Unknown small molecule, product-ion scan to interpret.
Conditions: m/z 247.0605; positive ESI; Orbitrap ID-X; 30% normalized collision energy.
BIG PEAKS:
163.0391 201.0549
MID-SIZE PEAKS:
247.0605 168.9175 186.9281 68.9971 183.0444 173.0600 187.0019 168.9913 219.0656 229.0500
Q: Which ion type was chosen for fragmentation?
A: [M+H]+
Q: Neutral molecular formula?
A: C13H10O5
Q: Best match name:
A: hispidin
Q: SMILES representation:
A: O=c1cc(O)cc(C=Cc2ccc(O)c(O)c2)o1
